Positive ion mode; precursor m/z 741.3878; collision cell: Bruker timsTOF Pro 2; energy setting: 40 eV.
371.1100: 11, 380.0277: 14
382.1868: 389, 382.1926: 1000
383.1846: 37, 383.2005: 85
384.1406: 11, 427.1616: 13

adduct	[2M+Na]+
formula	C20H26FN3O2
precursor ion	C40H52F2N6NaO4+
